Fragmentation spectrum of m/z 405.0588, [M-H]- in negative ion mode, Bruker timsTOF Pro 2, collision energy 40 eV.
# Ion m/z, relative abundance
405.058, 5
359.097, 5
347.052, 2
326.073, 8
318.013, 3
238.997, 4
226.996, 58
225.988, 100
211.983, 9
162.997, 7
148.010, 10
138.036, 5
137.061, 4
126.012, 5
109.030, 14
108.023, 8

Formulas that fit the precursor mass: C18H18N2O5S2 (+0.9 ppm), C11H16F2N2O12 (-2.6 ppm), C10H13F2N10O2PS (+2.8 ppm), C12H23ClN2O7S2 (+6.3 ppm), C21H20ClFOS2 (+8.0 ppm); 261 CHNOPSFCl formulas within 10 ppm
Anyone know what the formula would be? C18H18N2O5S2
Molecular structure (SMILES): CCOc1ccccc1OCC(=O)Nc1nc2ccc(S(C)(=O)=O)cc2s1
